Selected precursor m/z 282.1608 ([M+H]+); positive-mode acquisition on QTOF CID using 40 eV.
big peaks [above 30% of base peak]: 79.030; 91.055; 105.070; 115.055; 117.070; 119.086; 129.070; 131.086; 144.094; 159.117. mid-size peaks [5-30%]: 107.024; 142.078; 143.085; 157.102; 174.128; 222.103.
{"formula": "C17H19N3O", "fragments": "144.094 C11H12+; 131.086 C10H11+; 129.070 C10H9+; 105.070 C8H9+; 79.030 C4H3N2+", "diagnostic_ions": "91.055 = benzyl/tropylium", "rdbe": "10", "groups": "amide, benzene ring", "smiles": "CC(C)c1cccc2c1CCN(C(=O)c1cnccn1)C2"}
